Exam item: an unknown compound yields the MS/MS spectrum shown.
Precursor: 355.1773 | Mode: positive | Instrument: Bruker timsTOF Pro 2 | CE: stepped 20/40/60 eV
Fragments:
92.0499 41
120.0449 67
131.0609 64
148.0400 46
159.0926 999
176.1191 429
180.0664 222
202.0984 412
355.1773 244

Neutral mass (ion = [M+H]+): 355.1773 - 1.0073 = 354.1700 Da.
Considering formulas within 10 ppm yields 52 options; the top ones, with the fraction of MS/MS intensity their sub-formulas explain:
C12H22N10OS +0.4 ppm, 100%
C16H23FN4O4 -0.9 ppm, 100%
C17H27N2O4P -2.3 ppm, 100%
C19H22N4O3 +2.4 ppm, 100%
Equal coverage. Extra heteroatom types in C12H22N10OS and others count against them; C19H22N4O3 stands (+2.4 ppm, RDBE 11).
Taking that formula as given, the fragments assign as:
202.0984 C11H12N3O+, loss of C8H11NO2
180.0664 C9H10NO3+, loss of C10H13N3
176.1191 C10H14N3+, loss of C9H9NO3
159.0926 C10H11N2+, loss of C9H12N2O3
148.0400 C8H6NO2+, loss of C11H17N3O
131.0609 C8H7N2+, loss of C11H16N2O3
120.0449 C7H6NO+, loss of C12H17N3O2
92.0499 C6H6N+, loss of C13H17N3O3
Candidate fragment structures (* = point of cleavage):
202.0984 *C(=O)NCCCc1nc2ccccc2[nH]1
180.0664 *C(=O)c1[nH]c(C)c(C(=O)OC)c1C
176.1191 *NCCCc1nc2ccccc2[nH]1
159.0926 *CCCc1nc2ccccc2[nH]1
Identified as C(CNC(=O)c1[nH]c(C)c(C(=O)OC)c1C)Cc1nc2ccccc2[nH]1 (molecular formula C19H22N4O3).
